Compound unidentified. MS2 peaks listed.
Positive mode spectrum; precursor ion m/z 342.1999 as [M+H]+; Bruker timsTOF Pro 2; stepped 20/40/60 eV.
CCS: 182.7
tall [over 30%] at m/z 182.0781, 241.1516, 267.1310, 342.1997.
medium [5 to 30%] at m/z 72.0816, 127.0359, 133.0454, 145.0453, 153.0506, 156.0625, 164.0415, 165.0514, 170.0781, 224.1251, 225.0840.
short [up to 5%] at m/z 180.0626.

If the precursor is [M+H]+, then M = 342.1999 - 1.0073 = 341.1926 Da.
Entry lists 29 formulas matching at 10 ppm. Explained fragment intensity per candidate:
C17H25F2N3O2 +3.3 ppm, 87%
C11H27N5O7 +4.6 ppm, 79%
C15H33FNO2PS -8.0 ppm, 58%
C12H28FN5O3S +8.6 ppm, 71%
Going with C17H25F2N3O2 here - most fragments fit it, +3.3 ppm off, RDBE 6.
Annotated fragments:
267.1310 C14H17F2N2O+, loss of C3H9NO
241.1516 C13H19F2N2+, loss of C4H7NO2
224.1251 C13H16F2N+, loss of C4H10N2O2
182.0781 C10H10F2N+, loss of C7H16N2O2
170.0781 C9H10F2N+, loss of C8H16N2O2
165.0514 C10H7F2+, loss of C7H19N3O2
156.0625 C8H8F2N+, loss of C9H18N2O2
153.0506 C9H7F2+, loss of C8H19N3O2
127.0359 C7H5F2+, loss of C10H21N3O2
The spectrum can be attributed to 1-[2-(3,4-difluorophenyl)-1-(propan-2-yl)pyrrolidin-3-yl]-3-(3-hydroxypropyl)urea, C17H25F2N3O2, c1(C2C(NC(=O)NCCCO)CCN2C(C)C)ccc(F)c(F)c1.
